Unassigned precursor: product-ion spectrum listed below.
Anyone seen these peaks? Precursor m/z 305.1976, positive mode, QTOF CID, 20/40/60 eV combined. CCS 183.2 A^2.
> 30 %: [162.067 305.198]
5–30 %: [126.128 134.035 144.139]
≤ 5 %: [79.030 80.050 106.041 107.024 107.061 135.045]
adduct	[M+H]+
precursor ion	C16H25N4O2+
fragments	162.067 C8H8N3O+; 144.139 C8H18NO+; 134.035 C6H4N3O+; 126.128 C8H16N+; 106.041 C5H4N3+
formula	C16H24N4O2
smiles	CC1(C)CN(C(=O)Nc2cnc(C3CC3)nc2)CC(C)(C)O1
